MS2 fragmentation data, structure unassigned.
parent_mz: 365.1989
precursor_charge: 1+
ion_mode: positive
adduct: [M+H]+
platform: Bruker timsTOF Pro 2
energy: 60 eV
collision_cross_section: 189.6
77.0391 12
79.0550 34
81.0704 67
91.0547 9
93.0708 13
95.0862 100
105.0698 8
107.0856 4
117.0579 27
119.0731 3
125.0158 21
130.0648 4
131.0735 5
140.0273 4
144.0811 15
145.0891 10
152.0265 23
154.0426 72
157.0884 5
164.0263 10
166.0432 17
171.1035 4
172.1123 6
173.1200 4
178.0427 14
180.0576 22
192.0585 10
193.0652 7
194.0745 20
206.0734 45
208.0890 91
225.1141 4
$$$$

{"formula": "C20H29ClN2O2", "smiles": "Cc1ccc(Cl)cc1N1CCC(CNC(=O)CC2CCCCC2O)C1"}
